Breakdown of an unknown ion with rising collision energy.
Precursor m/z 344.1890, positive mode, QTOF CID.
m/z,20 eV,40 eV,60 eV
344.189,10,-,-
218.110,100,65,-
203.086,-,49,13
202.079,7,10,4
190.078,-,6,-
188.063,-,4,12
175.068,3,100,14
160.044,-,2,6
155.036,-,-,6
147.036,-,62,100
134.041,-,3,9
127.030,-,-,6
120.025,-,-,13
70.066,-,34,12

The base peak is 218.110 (C12H13FN3+) when the collision energy is low and 147.036 (C8H4FN2+) when it is high.
- Determine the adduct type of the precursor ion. [M+H]+
- Annotate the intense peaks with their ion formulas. 218.110 C12H13FN3+; 188.063 C10H7FN3+; 175.068 C10H8FN2+; 147.036 C8H4FN2+; 120.025 C7H3FN+; 70.066 C4H8N+
- Based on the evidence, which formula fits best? C18H22FN5O
- Structural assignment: c1(CC(C)C)nc(CN2CCN(c3ccc(C#N)cc3F)CC2)no1
